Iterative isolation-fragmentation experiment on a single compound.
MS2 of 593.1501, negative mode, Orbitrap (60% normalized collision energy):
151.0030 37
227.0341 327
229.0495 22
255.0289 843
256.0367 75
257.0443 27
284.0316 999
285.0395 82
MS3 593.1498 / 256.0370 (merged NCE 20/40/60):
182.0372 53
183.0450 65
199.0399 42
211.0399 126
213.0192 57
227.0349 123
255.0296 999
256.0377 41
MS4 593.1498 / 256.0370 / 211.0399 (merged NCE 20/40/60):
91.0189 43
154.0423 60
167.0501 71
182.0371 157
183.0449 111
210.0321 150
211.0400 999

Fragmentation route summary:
C27H29O15-, minus C13H21O10 gives C14H8O5-, minus CHO2 gives C13H7O3-
1. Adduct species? [M-H]-
2. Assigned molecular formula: C27H30O15
3. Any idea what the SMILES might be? CC1OC(OC2C(Oc3c(-c4ccc(O)cc4)oc4cc(O)cc(O)c4c3=O)OC(CO)C(O)C2O)C(O)C(O)C1O
4. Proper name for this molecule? Kaempferol-3-glucorhamnoside
5. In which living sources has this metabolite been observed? Ginkgo biloba, Clitoria ternatea, Allium ursinum and 9 more
